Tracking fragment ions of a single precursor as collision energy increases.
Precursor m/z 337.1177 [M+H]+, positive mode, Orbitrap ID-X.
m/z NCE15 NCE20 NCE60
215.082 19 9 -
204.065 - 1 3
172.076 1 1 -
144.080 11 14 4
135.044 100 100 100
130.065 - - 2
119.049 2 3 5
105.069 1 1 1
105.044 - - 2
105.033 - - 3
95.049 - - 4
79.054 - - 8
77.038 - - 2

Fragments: 215.082 C12H11N2O2+; 144.080 C10H10N+; 135.044 C8H7O2+
Formula: C19H16N2O4
Name: N-(1,3-benzodioxol-5-ylmethyl)-5-(4-methylphenyl)-3-isoxazolecarboxamide
Smiles: Cc1ccc(-c2cc(C(=O)NCc3ccc4c(c3)OCO4)no2)cc1
